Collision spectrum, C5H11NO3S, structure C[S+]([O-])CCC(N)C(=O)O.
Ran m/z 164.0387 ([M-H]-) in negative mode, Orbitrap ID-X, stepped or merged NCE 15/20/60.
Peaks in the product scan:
abundant [over 30%]: 63.962, 76.970, 79.957 [O3S-], 100.040 [C4H6NO2-], 164.038 [C5H10NO3S-]
less abundant [5 to 30%]: 48.975 [HOS-], 60.975 [CHOS-], 62.991 [CH3OS-], 72.009 [C2H2NO2-], 77.978, 149.015 [C4H7NO3S-]
low abundance [up to 5%]: 80.965
